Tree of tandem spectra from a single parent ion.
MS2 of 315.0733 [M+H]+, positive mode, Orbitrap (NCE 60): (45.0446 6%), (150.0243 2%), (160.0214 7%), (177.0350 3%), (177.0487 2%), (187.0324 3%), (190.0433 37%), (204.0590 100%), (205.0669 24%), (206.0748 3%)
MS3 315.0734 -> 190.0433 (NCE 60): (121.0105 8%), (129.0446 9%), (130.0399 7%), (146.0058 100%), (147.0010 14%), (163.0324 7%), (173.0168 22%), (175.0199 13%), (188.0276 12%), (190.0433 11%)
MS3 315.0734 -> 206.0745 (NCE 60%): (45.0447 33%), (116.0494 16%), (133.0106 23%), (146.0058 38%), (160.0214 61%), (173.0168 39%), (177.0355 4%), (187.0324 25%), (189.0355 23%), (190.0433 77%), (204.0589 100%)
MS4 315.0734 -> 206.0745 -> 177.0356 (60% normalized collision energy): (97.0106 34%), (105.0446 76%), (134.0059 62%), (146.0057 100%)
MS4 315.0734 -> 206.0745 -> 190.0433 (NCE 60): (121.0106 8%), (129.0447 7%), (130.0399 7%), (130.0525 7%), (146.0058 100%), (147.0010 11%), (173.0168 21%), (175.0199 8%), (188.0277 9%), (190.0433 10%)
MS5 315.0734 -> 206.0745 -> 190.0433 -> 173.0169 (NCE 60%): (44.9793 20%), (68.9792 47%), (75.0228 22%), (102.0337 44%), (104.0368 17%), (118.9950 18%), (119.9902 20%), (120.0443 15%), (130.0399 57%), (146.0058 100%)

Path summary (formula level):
C15H15N4S2+ -(C6H7NS)-> C9H8N3S+
C15H15N4S2+ -(C5H3NS)-> C10H12N3S+ -(C2H5)-> C8H7N3S+
C15H15N4S2+ -(C5H3NS)-> C10H12N3S+ -(CH4)-> C9H8N3S+ -(H3N)-> C9H5N2S+
Formula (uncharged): C15H14N4S2. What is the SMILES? C(=NNc1ncnc2sc3c(c12)CCCC3)c1cccs1.
